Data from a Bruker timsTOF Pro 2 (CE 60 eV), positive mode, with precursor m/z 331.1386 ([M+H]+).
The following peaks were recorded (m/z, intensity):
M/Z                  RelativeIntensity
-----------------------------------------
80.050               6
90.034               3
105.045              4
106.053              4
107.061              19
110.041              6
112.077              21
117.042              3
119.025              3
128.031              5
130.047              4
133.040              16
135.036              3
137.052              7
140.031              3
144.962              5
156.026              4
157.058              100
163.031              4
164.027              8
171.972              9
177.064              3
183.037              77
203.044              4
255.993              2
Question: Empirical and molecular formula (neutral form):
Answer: C14H17F3N4O2
Question: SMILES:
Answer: Cc1cc(NC(=O)NC2CC(CC(N)=O)C2)cnc1C(F)(F)F
